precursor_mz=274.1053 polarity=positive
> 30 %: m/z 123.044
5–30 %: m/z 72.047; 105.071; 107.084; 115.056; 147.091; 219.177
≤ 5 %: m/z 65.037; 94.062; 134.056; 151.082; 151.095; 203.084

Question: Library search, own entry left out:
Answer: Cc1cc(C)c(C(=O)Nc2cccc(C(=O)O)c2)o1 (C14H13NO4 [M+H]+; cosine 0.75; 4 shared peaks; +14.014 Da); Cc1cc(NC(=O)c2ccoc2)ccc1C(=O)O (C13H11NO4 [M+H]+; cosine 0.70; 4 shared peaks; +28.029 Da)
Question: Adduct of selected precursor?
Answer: [M+Na]+
Question: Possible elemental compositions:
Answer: C13H17NO4 (+1.3 ppm), C11H19F2NOS (+2.1 ppm), C11H14FN5O (-8.6 ppm); 9 CHNOPSFCl formulas within 10 ppm
Question: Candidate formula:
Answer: C13H17NO4
Question: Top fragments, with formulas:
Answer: 123.044 C7H7O2+, 94.062 C4H9NNa+, 72.047 C3H6NO+
Question: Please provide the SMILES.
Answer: Cc1cc(C)c(C(=O)N2CCCC2CC(=O)O)o1
Question: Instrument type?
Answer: Bruker timsTOF Pro 2
Question: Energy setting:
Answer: 40 eV
Question: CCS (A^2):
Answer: 166.7
